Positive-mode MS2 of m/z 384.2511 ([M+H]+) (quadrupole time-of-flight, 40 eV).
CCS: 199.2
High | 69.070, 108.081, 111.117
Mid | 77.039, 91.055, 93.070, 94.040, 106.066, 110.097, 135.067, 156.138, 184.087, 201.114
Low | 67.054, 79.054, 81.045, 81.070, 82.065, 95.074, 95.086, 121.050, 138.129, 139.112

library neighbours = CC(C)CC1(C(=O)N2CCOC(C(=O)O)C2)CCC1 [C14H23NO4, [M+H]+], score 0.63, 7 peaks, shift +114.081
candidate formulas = C20H29N7O (+1.2 ppm), C19H33F4NO2 (-2.4 ppm), C18H39FNO2PS (+3.9 ppm), C24H33NO3 (-5.8 ppm), C18H39Cl2N3O (-8.3 ppm); 36 CHNOPSFCl formulas within 10 ppm
formula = C20H29N7O
fragments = 156.138 C9H18NO+, 111.117 C8H15+, 108.081 C7H10N+, 106.066 C7H8N+, 93.070 C7H9+, 91.055 C7H7+, 77.039 C6H5+, 69.070 C5H9+
groups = amide
smiles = C1C(Nc2ccc3nnnn3n2)CC12CC(NC(=O)C1(C)CCCCCC1)C2
name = 1-methyl-N-[6-({[1,2,3,4]tetrazolo[1,5-b]pyridazin-6-yl}amino)spiro[3.3]heptan-2-yl]cycloheptane-1-carboxamide
